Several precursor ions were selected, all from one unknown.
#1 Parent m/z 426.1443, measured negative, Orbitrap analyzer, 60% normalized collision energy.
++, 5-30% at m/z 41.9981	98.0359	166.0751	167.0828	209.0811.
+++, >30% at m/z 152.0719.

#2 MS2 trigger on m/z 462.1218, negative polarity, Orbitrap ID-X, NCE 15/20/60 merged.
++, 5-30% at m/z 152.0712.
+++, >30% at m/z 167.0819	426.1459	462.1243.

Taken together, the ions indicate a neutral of 427.1516 from 426.1443 as [M-H]-, 427.1524 from 462.1218 as [M+Cl]-.
Q: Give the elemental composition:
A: C20H21F4N3O3
Q: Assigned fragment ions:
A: from the [M+Cl]- precursor, 426.1459 C20H20F4N3O3-, 167.0819 C8H11N2O2-, 152.0712 C8H10NO2-
Q: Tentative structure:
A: O=C(NCC1(c2cc(F)cc(C(F)(F)F)c2)CC1)Nc1cc(C2CCOCC2)on1
